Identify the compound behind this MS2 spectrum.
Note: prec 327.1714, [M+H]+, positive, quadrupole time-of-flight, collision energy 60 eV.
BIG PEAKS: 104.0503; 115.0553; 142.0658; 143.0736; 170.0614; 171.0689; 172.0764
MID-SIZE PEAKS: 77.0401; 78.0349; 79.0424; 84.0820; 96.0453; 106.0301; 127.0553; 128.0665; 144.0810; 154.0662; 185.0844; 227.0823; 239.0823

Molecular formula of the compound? C19H22N2O3. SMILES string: c1(Oc2ccccc2)cc(C(=O)N2CCCC(OCC)C2)ccn1. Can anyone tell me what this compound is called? 4-(3-ethoxypiperidine-1-carbonyl)-2-phenoxypyridine.
